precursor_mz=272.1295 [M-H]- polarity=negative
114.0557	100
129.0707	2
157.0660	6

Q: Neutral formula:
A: C16H19NO3
Q: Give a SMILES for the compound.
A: C=CC(CC(=O)N1CCCC1C(=O)O)c1ccccc1
Q: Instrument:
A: Bruker timsTOF Pro 2
Q: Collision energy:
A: 40 eV
Q: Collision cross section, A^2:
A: 168.2
